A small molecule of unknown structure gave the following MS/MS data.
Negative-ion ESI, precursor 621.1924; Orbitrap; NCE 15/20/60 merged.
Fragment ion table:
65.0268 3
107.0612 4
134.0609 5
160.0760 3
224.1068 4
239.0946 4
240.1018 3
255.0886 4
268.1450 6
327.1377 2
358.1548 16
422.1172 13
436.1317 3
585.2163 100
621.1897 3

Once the [M+Cl]- adduct is accounted for, M = 621.1924 - 34.9694 = 586.2230 Da.
We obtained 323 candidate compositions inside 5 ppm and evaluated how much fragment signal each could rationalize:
C36H26N8O +0.1 ppm, 100%
C38H29F3N2O -0.3 ppm, 100%
C23H33F3N10OS2 -0.4 ppm, 100%
C21H35F4N8O3PS +0.6 ppm, 100%
C32H34N4O5S -3.4 ppm, 100%
Candidates C32H34N4O5S and C36H26N8O share identical fragment coverage; final call C32H34N4O5S (-3.4 ppm, RDBE 18).
Diagnostic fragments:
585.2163 C32H33N4O5S-, loss of hydrogen chloride (ClH)
422.1172 C22H20N3O4S-, loss of C10H14ClNO
268.1450 C16H18N3O-, loss of C16H16ClNO4S
134.0609 C8H8NO-, loss of C24H26ClN3O4S
107.0612 C6H7N2-, loss of C26H27ClN2O5S
Proposed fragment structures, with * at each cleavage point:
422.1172 *Nc1cccc(NS(=O)(=O)c2cc(-c3cccc(C(=O)N(C)C)c3)ccc2OC)c1
268.1450 *Nc1cccc(NCCNC(=O)c2cccc(C)c2)c1
134.0609 *NC(=O)c1cccc(C)c1
107.0612 *Nc1cccc(N*)c1
These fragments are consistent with Orexin 2 Receptor Agonist, C32H34N4O5S (Cc1cccc(C(=O)NCCNc2cccc(NS(=O)(=O)c3cc(-c4cccc(C(=O)N(C)C)c4)ccc3OC)c2)c1).
